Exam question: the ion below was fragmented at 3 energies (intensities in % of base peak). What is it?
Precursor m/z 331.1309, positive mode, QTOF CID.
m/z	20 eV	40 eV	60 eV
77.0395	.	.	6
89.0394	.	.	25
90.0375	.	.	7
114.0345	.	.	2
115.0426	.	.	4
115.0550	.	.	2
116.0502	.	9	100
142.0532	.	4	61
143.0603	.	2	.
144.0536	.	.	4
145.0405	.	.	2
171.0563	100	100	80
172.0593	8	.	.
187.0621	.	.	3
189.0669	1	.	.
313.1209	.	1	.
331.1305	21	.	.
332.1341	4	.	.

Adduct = [M+H]+
Fragments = 171.0563 C10H7N2O+, 142.0532 C9H6N2+
Formula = C18H14N6O
Smiles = O=C(Nc1cccc(-c2nnc[nH]2)c1)c1ccn(-c2ccccc2)n1
Name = 1-phenyl-N-[3-(4H-1,2,4-triazol-3-yl)phenyl]-1H-pyrazole-3-carboxamide
